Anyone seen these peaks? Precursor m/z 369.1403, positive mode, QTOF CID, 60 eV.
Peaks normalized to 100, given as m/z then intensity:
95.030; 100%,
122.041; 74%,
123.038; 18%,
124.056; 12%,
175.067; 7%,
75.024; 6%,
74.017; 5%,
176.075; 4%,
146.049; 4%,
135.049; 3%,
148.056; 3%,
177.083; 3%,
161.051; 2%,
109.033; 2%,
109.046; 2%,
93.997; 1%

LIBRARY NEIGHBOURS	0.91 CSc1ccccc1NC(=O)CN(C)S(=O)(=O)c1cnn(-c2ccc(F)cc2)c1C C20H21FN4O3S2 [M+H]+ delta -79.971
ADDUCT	[M+H]+
NEUTRAL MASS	368.1318
FORMULA	C16H21FN4O3S
FRAGMENTS	175.067 C10H8FN2+; 95.030 C6H4F+
GROUPS	amide; sulfonamide; benzene ring; pyrazole; aryl fluoride
SMILES	CCNC(=O)CN(CC)S(=O)(=O)c1cnn(-c2ccc(F)cc2)c1C
